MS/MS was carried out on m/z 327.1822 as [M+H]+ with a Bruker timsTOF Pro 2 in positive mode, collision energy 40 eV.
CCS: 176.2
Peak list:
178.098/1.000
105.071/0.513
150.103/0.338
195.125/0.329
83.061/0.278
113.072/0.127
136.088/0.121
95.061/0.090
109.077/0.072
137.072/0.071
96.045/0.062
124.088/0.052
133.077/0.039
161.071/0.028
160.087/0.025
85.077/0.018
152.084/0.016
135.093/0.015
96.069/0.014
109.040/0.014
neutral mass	326.1743
precursor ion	C18H23N4O2+
formula	C18H22N4O2
smiles	Cc1ccc(CC(=O)NC2CCC(=O)NC2c2cncn2C)cc1
